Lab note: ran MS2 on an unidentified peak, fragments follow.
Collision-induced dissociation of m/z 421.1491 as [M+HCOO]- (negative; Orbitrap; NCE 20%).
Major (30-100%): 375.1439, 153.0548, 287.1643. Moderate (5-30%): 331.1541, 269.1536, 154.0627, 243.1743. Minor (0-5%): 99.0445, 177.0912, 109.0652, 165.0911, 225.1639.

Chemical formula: C20H24O7
What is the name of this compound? Demethoxydeacetoxypseudolaric acid b
Give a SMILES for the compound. C(=O)(O)C(C)=CC=CC1(C)OC(=O)C23CC=C(C(=O)O)CCC2(O)C1CC3
